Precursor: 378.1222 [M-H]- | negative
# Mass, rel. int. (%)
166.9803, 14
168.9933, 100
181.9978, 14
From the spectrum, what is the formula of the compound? C18H22ClN3O4. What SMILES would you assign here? CC1OC(C)Cc2c(C(=O)NCc3cc(Cl)c(OC)c(OC)c3)n[nH]c21. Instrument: Bruker timsTOF Pro 2. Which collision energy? 60 eV. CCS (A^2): 205.9.
